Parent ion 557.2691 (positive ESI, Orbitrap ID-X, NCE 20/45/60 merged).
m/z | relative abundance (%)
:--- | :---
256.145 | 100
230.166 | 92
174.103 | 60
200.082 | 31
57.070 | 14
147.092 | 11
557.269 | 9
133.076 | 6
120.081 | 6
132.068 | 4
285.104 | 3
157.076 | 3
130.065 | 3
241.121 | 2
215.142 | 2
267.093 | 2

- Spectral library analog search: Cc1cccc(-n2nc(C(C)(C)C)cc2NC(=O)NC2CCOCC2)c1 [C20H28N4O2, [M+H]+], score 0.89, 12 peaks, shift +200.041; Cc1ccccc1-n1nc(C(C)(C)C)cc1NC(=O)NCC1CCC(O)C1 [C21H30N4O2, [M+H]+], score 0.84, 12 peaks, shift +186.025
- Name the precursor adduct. [M+H]+
- Anyone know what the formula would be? C31H33FN6O3
- Label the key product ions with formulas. 256.145 C15H18N3O+, 230.166 C14H20N3+, 174.103 C10H12N3+
- Signature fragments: 57.070 = butyl cation
- Elucidated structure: Cc1ccc(-n2nc(C(C)(C)C)cc2NC(=O)NCc2cc(F)ccc2Oc2ccc3c(cnn3CCO)c2)cc1
- Which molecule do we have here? Pexmetinib
